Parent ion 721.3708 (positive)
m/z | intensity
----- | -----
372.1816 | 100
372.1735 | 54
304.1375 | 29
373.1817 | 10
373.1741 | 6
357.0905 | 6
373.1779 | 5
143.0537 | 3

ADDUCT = [2M+Na]+
NEUTRAL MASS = 349.1903
FORMULA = C20H23N5O
RDBE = 12
INSTRUMENT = Bruker timsTOF Pro 2
COLLISION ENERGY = stepped 20/40/60 eV
CCS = 255.2
